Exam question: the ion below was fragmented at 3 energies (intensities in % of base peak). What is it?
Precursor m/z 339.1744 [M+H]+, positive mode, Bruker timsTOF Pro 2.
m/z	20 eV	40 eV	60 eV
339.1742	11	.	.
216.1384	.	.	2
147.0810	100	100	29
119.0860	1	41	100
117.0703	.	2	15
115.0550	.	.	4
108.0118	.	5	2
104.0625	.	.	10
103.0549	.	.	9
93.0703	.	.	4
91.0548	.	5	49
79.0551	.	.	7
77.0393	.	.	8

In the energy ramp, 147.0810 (C10H11O+) starts as the base peak and 119.0860 (C9H11+) ends as it.
{"formula": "C17H26N2O3S", "smiles": "c1(C)cc(C)cc(C)c1C(=O)N1CCC(CNS(C)(=O)=O)CC1"}
